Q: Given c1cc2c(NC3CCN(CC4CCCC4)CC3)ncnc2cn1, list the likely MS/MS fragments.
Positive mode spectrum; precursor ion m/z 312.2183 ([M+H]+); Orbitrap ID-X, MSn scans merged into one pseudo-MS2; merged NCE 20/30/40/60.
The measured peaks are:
- large, above 30% of base peak: 55.054 [C4H7+],98.096 [C6H12N+],166.159 [C11H20N+],213.114 [C12H13N4+],312.218 [C18H26N5+]
- medium, 5-30%: 67.054 [C5H7+],83.085 [C6H11+],84.081 [C5H10N+]
